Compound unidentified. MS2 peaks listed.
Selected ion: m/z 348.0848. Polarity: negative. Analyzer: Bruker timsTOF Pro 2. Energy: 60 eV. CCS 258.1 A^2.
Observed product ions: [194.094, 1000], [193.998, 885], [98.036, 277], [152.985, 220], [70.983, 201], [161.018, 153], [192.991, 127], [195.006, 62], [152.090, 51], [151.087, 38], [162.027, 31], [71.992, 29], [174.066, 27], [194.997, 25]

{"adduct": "[M-H]-", "formula": "C16H19N3O2S2", "smiles": "c1(-c2ccc(C)s2)csc(NC(=O)CN2CCCCCC2=O)n1"}
